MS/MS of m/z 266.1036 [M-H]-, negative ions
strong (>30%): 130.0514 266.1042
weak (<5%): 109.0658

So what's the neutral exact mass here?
267.1107
Formula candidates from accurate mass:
C13H17NO5 (+0.8 ppm), C14H13N5O (-4.2 ppm), C14H18FNOS (+5.9 ppm), C11H22FNOS2 (-6.8 ppm), C11H16F3NO3 (+9.9 ppm); 13 CHNOPSFCl formulas within 10 ppm
So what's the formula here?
C13H17NO5
Proposed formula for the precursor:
C13H16NO5-
Contained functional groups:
carboxylic acid; amide; morpholine; furan
Canonical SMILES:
Cc1ccc(CCC(=O)N2CCOC(C(=O)O)C2)o1
MS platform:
Bruker timsTOF Pro 2
Energy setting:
20/40/60 eV combined
Collision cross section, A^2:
165.3
